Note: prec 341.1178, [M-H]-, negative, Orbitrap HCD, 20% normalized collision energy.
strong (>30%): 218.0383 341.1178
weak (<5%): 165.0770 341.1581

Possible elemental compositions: C23H18O3 (-1.5 ppm), C8H17ClF2N10O (+2.2 ppm), C16H18N6OS (-3.5 ppm), C13H19ClF4N4 (+4.8 ppm); 40 CHNOPSFCl formulas within 5 ppm. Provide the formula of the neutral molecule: C16H18N6OS. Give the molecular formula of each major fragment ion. 218.0383 C10H8N3OS-. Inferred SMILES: CC(C)c1nnc2n1CCN(C(=O)c1cc(-c3cccs3)[nH]n1)C2. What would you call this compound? 5-[3-(PROPAN-2-YL)-5H,6H,7H,8H-[1,2,4]TRIAZOLO[4,3-A]PYRAZINE-7-CARBONYL]-3-(THIOPHEN-2-YL)-1H-PYRAZOLE.
